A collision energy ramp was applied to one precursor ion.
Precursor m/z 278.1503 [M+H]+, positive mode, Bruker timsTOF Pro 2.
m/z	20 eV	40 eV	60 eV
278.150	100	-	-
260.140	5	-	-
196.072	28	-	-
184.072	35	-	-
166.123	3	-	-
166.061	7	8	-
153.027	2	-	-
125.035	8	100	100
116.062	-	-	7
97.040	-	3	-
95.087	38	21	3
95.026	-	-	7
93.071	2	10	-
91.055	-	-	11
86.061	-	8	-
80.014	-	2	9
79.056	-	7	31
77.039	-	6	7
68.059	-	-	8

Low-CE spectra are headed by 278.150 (C14H20N3O3+); high-CE spectra are headed by 125.035 (C5H5N2O2+).
Q: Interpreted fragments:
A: 196.072 C8H10N3O3+; 184.072 C7H10N3O3+; 125.035 C5H5N2O2+; 95.087 C7H11+; 91.055 C7H7+; 79.056 C6H7+
Q: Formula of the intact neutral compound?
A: C14H19N3O3
Q: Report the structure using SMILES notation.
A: N(C)(CC1CC=CCC1)C(=O)Cn1cc(C(=O)O)cn1
